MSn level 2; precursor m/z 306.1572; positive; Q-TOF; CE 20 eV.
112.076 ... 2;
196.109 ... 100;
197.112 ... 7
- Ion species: [M+H]+
- Neutral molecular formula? C14H19N5O3
- Formula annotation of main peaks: 196.109 C9H14N3O2+
- Identified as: (2R,6R)-4-[(3-cyclopropyl-1,2,4-oxadiazol-5-yl)methyl]-2-methyl-6-(3-methyl-1,2,4-oxadiazol-5-yl)morpholine
- Proposed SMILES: Cc1noc(C2CN(Cc3nc(C4CC4)no3)CC(C)O2)n1
